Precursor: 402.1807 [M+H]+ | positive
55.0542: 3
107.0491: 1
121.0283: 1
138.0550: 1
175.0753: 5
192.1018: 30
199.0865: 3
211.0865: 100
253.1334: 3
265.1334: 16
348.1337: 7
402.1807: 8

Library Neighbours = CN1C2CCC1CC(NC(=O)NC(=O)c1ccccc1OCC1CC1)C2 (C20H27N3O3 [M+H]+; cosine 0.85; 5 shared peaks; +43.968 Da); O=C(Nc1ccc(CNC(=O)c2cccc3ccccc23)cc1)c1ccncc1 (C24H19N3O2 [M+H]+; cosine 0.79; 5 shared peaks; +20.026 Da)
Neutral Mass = 401.1739
Formula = C24H23N3O3
Precursor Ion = C24H24N3O3+
Smiles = c1cccc(OCC2CC2)c1C(=O)NCc1ccc(NC(=O)c2ccncc2)cc1
Instrument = Orbitrap ID-X
Collision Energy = 15% (normalized)
